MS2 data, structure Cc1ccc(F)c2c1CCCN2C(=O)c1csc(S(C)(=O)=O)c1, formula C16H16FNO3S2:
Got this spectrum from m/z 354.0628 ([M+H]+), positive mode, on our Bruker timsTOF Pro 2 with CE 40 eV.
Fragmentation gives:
Mz = [188.9683,190.9644,164.0511,110.9900,131.0735,164.0878,109.9826,166.1032,146.0970,192.0824];
y = [100,10,9,4,3,3,3,3,3,2];
label = ["C6H5O3S2+","","C9H7FNO+","C5H3OS+","C9H9N+","C10H11FN+","C5H2OS+","C10H13FN+","","C11H11FNO+"]
